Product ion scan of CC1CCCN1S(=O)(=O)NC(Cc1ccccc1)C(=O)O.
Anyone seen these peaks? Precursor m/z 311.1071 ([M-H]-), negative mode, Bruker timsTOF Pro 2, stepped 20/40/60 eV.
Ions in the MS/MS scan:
{"mz": [118.0668, 226.0184, 64.9709, 116.0506, 182.0277, 198.0236],
 "intensity": [999, 151, 60, 51, 24, 24],
 "ann": ["C8H8N-", "C9H8NO4S-", "HO2S-", "C8H6N-", "C8H8NO2S-", "C8H8NO3S-"]}
